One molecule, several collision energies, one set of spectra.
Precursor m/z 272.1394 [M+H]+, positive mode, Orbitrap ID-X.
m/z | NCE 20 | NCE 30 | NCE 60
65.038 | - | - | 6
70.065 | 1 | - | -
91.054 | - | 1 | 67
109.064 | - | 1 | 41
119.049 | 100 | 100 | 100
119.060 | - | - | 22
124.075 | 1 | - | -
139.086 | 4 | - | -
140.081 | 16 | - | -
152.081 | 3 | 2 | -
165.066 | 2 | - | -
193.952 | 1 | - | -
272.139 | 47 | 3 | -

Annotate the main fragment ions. 140.081 C6H10N3O+, 119.060 C7H7N2+, 119.049 C8H7O+, 91.054 C7H7+. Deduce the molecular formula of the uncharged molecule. C15H17N3O2. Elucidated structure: Cc1ccc(C(=O)N2CCC(c3cc(O)[nH]n3)C2)cc1.
